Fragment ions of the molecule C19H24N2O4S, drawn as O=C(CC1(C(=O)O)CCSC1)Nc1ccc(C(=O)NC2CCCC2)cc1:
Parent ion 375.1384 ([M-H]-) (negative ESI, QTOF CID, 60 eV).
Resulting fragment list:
81.034  53 = C5H5O-
92.051  999 = C6H6N-
93.034  22 = C6H5O-
118.030  92 = C7H4NO-
127.022  22 = C6H7OS-
203.119  626 = C12H15N2O-
Collision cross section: 202.6
